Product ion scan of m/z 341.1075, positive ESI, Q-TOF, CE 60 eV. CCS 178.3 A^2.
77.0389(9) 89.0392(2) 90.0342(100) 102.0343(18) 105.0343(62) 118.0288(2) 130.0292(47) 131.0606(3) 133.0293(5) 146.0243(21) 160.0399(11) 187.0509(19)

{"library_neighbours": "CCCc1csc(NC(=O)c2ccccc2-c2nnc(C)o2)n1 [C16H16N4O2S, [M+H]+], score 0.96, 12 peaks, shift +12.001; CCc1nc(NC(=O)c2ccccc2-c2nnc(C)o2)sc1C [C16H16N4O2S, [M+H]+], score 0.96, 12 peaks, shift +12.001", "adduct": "[M+H]+", "formula": "C17H16N4O2S", "diagnostic_ions": "105.0343 = benzoyl; 77.0389 = phenyl", "smiles": "Cc1nnc(-c2ccccc2C(=O)Nc2nc3c(s2)CCCC3)o1"}
